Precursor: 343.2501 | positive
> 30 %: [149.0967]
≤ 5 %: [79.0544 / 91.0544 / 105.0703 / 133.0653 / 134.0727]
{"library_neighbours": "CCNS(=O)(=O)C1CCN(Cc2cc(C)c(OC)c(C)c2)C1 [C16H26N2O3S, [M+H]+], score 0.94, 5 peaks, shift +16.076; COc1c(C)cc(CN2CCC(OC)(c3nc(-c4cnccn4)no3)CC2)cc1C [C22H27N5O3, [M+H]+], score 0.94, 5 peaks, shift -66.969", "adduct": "[M+H]+", "formula": "C20H30N4O", "fragments": "149.0967 C10H13O+; 105.0703 C8H9+", "rdbe": "8", "groups": "methoxy; tertiary amine; benzene ring; piperidine", "smiles": "COc1c(C)cc(CN2CCCC(Cn3nc(C)nc3C)C2)cc1C", "instrument": "Bruker timsTOF Pro 2", "collision_energy": "40 eV", "ccs": "188.5"}
